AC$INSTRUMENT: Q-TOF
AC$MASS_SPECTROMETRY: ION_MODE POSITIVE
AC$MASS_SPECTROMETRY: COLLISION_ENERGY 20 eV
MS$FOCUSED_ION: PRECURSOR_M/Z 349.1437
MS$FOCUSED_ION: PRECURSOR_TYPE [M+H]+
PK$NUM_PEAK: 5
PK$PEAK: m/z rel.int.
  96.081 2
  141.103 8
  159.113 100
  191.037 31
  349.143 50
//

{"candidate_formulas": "C22H20O4 (+0.8 ppm), C17H21ClN4O2 (+3.2 ppm), C14H21FN2O7 (+9.0 ppm); 82 CHNOPSFCl formulas within 10 ppm", "formula": "C17H21ClN4O2", "precursor_ion": "C17H22ClN4O2+", "fragments": "191.037 C10H8ClN2+; 159.113 C7H15N2O2+; 141.103 C7H13N2O+", "groups": "amide; alcohol; tertiary amine; benzene ring; piperidine; pyrazole; aryl chloride", "smiles": "N1(Cc2c[nH]nc2-c2cccc(Cl)c2)CCCC(O)(CC(N)=O)C1"}
